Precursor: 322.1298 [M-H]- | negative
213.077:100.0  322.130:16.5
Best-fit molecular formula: C17H17N5O2
PRECURSOR_FORMULA: C17H16N5O2-
The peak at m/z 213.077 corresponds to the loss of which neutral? C6H7NO
Structure, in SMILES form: Cc1noc(C)c1CN1CC(O)=C(c2nc3ccccc3[nH]2)C1=N
MS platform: Orbitrap ID-X
CE: 20% (normalized)
